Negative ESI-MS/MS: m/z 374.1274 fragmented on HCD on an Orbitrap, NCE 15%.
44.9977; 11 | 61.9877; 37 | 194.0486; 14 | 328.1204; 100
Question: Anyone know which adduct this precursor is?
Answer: [M+HCOO]-
Question: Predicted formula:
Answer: C15H23NO5S
Question: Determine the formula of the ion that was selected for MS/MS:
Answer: C16H24NO7S-
Question: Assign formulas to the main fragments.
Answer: 194.0486 C6H12NO4S-
